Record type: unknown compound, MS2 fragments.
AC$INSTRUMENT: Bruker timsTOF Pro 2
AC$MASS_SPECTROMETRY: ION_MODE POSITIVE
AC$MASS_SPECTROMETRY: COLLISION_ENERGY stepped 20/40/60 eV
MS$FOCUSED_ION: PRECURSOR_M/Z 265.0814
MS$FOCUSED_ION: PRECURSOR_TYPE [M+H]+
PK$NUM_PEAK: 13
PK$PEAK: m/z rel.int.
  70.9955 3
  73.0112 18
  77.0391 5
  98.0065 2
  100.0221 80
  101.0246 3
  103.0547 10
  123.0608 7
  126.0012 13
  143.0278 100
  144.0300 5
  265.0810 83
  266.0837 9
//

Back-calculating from [M+H]+, 265.0814 - 1.0073 yields a neutral mass of 264.0741 Da.
Formula: C13H13FN2OS, +3.3 ppm, RDBE 8 (one of 32 candidates at 10 ppm).
Main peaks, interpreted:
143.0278 C5H7N2OS+, loss of C8H7F
126.0012 C5H4NOS+, loss of C8H10FN
123.0608 C8H8F+, loss of C5H6N2OS
103.0547 C8H7+, loss of C5H7FN2OS
100.0221 C4H6NS+, loss of C9H8FNO
77.0391 C6H5+, loss of C7H9FN2OS; phenyl
The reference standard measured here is N-[1-(4-fluorophenyl)ethyl]-4-methyl-1,3-thiazole-5-carboxamide, C13H13FN2OS, Cc1ncsc1C(=O)NC(C)c1ccc(F)cc1.
